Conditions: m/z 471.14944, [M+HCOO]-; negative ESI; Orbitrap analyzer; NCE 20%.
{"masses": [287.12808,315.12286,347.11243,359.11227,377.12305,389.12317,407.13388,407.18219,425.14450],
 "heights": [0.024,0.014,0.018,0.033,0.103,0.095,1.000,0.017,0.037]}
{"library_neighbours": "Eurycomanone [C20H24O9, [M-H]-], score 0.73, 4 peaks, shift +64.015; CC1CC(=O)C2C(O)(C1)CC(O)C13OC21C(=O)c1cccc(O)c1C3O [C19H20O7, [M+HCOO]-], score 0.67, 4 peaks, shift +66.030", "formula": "C20H26O10", "rdbe": "8", "np_class": "Terpenoids; Triterpenoids; Quassinoids", "smiles": "C1=C(C)C2CC3OC(=O)C(O)C4(O)C5(CO)OCC34C(C(O)C5O)C2(C)C(O)C1=O", "name": "yadanziolide A", "main_family": "Simaroubaceae"}
